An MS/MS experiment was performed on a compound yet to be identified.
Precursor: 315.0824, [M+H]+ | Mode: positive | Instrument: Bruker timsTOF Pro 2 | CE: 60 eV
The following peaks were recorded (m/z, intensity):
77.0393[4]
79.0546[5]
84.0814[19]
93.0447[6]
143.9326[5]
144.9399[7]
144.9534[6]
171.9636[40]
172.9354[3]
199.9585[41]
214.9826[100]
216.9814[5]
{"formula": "C12H19BrN4O", "groups": "amide, primary amine, piperidine, pyrazole, aryl bromide", "smiles": "CC(C)c1n[nH]c(C(=O)N2CCCC(N)C2)c1Br"}
